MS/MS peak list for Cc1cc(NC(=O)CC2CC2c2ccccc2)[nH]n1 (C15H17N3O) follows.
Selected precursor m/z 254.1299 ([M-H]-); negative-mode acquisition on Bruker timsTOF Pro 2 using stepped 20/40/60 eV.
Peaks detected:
95.049	7
96.057	85	C4H6N3-
122.036	39	C5H4N3O-
129.071	8	C10H9-
157.066	42	C11H9O-
162.066	5	C8H8N3O-
212.119	22	C13H14N3-
254.130	100	C15H16N3O-
CCS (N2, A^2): 166.3
